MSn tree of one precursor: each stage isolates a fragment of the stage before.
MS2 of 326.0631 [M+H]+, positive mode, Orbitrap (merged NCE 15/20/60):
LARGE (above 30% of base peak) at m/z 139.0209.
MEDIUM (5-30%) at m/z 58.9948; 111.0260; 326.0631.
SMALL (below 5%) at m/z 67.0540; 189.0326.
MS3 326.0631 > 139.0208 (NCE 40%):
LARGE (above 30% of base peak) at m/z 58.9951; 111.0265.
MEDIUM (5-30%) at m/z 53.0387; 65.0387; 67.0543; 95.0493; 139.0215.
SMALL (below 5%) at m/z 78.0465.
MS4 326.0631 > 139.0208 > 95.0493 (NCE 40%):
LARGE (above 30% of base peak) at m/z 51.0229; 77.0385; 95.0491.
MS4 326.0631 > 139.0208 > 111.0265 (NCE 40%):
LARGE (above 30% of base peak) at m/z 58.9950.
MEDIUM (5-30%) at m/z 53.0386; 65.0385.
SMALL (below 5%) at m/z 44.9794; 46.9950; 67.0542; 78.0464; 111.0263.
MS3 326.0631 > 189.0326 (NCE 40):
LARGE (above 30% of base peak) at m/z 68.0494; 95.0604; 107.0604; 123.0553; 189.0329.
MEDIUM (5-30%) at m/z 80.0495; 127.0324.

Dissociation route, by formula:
C13H16N3O3S2+ -(C6H9N3O2S)-> C7H7OS+ -(CS)-> C6H7O+
C13H16N3O3S2+ -(C6H9N3O2S)-> C7H7OS+ -(CO)-> C6H7S+
{"formula": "C13H15N3O3S2", "smiles": "Cc1scc(C(=O)NS(=O)(=O)c2cnc3n2CCC3)c1C"}
